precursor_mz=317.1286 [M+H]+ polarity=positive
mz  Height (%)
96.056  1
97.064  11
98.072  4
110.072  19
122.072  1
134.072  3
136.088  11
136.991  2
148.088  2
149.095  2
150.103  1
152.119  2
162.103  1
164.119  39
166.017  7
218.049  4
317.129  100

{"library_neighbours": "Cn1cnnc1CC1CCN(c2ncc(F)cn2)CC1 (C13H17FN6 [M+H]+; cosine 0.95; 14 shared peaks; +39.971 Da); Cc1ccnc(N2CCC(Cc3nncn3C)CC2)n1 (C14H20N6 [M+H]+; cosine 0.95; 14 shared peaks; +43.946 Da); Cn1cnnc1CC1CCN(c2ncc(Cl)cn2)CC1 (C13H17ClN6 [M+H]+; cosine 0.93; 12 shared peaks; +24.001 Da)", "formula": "C15H17ClN6", "rdbe": "10", "groups": "nitrile, pyridine, piperidine, aryl chloride", "smiles": "c1nc(N2CCC(Cc3nncn3C)CC2)c(Cl)cc1C#N", "instrument": "Bruker timsTOF Pro 2", "collision_energy": "20/40/60 eV combined", "ccs": "174.0"}
